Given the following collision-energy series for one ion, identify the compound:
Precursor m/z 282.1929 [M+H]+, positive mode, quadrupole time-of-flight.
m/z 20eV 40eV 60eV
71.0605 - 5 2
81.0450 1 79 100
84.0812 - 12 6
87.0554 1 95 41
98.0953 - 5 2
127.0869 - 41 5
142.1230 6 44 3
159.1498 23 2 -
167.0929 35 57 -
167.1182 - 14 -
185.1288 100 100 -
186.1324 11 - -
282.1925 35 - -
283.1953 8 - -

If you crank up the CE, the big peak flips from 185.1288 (C9H17N2O2+) to 81.0450 (C4H5N2+).
{"fragments": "185.1288 C9H17N2O2+; 167.1182 C9H15N2O+; 167.0929 C7H11N4O+; 159.1498 C8H19N2O+; 142.1230 C8H16NO+; 127.0869 C6H11N2O+; 87.0554 C3H7N2O+; 84.0812 C5H10N+", "formula": "C13H23N5O2", "name": "1-[2-(2,6-dimethylmorpholin-4-yl)ethyl]-3-[(1H-pyrazol-3-yl)methyl]urea", "smiles": "CC1CN(CCNC(=O)NCc2cc[nH]n2)CC(C)O1"}
